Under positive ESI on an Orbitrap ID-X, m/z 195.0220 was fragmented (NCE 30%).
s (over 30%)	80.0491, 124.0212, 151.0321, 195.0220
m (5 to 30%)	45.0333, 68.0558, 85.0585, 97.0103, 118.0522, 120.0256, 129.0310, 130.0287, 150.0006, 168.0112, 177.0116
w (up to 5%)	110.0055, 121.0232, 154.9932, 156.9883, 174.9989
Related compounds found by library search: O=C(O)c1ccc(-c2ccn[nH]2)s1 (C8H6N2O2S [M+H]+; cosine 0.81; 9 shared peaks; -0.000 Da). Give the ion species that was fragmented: [M+H]+. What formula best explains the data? C8H6N2O2S. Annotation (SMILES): O=C(O)c1ccc(-c2cn[nH]c2)s1.
